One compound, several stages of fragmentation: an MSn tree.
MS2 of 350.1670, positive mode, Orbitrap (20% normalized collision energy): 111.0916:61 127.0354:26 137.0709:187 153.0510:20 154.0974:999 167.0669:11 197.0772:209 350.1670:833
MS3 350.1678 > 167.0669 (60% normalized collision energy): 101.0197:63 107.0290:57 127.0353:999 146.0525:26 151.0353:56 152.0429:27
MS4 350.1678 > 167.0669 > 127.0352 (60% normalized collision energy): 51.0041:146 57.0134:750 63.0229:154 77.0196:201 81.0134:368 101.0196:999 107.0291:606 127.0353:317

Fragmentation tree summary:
C18H22F2N3O2+ -(C8H13N3O2)-> C10H9F2+ -(C3H4)-> C7H5F2+
Q: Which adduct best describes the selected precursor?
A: [M+H]+
Q: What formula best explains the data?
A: C18H21F2N3O2
Q: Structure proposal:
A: Cc1nn(C)c(C)c1C(=O)NC1(c2ccc(F)cc2F)CCOCC1
